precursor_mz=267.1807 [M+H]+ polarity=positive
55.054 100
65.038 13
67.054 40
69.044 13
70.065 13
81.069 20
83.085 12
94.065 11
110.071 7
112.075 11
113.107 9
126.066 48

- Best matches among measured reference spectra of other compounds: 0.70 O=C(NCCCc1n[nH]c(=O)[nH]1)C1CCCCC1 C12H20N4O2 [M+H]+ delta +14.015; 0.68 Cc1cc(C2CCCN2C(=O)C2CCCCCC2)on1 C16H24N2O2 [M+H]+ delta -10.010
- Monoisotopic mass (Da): 266.1743
- Which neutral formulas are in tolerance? C8H23ClN8 (0.0 ppm), C12H26O6 (+1.8 ppm), C13H22N4O2 (-3.2 ppm)
- Which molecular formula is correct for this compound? C13H22N4O2
- SMILES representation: CC(C)CC(O)CNC(=O)Cn1cc(C2CC2)nn1
- Instrument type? Orbitrap ID-X
- Which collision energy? NCE 60%
